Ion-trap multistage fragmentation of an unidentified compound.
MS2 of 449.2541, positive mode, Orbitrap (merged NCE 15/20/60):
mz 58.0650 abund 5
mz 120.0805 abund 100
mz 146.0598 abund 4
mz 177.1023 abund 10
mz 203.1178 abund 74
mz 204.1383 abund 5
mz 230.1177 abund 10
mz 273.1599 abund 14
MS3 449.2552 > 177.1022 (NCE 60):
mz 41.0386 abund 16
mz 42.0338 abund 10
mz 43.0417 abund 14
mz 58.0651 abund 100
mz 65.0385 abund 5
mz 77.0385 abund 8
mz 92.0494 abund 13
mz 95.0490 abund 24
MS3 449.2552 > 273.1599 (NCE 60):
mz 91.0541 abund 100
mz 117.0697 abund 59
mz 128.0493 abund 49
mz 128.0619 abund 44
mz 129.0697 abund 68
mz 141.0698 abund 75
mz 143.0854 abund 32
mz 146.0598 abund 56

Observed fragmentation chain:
C26H33N4O3+ -(C16H20N2O2)-> C10H13N2O+
C26H33N4O3+ -(C10H12N2O)-> C16H21N2O2+
Question: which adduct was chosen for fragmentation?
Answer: [M+H]+
Question: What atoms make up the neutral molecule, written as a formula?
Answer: C26H32N4O3
Question: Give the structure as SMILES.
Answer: CC(NC(=O)N1CC(c2ccccc2)C2COCCC21)c1ccc(NC(=O)NC2CC2)cc1
